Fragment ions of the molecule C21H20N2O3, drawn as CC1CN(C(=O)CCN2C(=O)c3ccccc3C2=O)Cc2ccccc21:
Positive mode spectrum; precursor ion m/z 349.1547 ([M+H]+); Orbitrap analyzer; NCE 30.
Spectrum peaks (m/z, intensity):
>30%: m/z 148.112 [C10H14N+]	160.039 [C9H6NO2+]	202.050 [C11H8NO3+]
